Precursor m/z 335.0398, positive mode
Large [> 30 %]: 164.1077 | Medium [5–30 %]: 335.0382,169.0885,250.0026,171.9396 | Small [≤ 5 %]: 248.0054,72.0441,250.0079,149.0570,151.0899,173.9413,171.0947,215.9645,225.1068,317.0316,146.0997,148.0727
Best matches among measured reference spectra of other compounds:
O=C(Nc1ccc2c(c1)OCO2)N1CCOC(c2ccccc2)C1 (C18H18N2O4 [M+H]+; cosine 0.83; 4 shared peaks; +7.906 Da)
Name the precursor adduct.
[M+H]+
Mass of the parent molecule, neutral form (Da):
334.0317
What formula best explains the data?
C15H15BrN2O2
Fragmentation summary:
171.9396 C5H3BrNO+, 164.1077 C10H14NO+
Proposed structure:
O=C(c1cc(Br)c[nH]1)N1CCOC(c2ccccc2)C1
MS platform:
Bruker timsTOF Pro 2
Which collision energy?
20 eV
CCS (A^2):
167.8
